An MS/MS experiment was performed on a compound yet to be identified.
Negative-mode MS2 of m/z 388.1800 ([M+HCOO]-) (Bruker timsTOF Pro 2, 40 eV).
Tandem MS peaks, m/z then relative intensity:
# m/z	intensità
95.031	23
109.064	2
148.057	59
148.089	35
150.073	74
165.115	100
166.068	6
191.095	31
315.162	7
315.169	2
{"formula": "C18H22FN5O", "smiles": "CCc1nc2n(n1)CC(NC(=O)NC1CC1c1cccc(F)c1)CC2", "name": "1-{2-ethyl-5H,6H,7H,8H-[1,2,4]triazolo[1,5-a]pyridin-6-yl}-3-[(1R,2S)-2-(3-fluorophenyl)cyclopropyl]urea"}
